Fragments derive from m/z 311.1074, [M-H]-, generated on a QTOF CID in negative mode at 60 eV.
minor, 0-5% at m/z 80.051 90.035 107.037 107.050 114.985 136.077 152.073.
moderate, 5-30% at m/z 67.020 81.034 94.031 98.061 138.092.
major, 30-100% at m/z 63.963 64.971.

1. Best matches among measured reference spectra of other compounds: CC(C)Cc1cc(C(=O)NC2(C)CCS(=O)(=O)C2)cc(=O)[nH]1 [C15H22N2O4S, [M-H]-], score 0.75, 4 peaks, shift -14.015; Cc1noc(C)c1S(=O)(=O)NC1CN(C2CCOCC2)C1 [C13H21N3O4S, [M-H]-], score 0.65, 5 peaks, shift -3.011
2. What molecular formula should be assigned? C14H20N2O4S
3. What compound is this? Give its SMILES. C1C(C)C1C(=O)N1CC(CS(=O)(=O)NCc2ccco2)C1
